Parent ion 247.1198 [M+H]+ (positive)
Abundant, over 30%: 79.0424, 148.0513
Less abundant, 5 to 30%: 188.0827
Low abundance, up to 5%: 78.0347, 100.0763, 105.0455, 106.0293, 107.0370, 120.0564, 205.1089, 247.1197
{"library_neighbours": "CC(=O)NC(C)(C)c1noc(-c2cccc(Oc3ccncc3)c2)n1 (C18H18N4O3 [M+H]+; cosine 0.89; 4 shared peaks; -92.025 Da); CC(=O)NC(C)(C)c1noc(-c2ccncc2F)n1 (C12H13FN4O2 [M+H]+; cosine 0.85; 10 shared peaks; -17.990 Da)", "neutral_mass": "246.1117", "candidate_formulas": "C12H14N4O2 (+3.4 ppm), C12H22OS2 (+5.3 ppm), C7H15ClN8 (+6.9 ppm); 11 CHNOPSFCl formulas within 10 ppm", "formula": "C12H14N4O2", "fragments": "188.0827 C10H10N3O+; 148.0513 C7H6N3O+; 120.0564 C6H6N3+; 79.0424 C5H5N+; 78.0347 C5H4N+", "groups": "amide, pyridine", "smiles": "CC(=O)NC(C)(C)c1noc(-c2ccncc2)n1", "name": "N-{2-[5-(pyridin-4-yl)-1,2,4-oxadiazol-3-yl]propan-2-yl}acetamide", "instrument": "Bruker timsTOF Pro 2", "collision_energy": "stepped 20/40/60 eV"}
